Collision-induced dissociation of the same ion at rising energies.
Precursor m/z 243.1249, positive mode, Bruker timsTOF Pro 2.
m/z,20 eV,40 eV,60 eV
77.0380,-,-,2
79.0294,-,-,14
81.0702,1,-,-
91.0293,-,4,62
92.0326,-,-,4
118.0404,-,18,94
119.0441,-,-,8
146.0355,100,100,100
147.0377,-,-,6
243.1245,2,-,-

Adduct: [M+H]+
Fragments: 146.0355 C7H4N3O+, 118.0404 C6H4N3+
Formula: C13H14N4O
Smiles: O=C(NC1CC1C1CC1)c1cnn2cccnc12
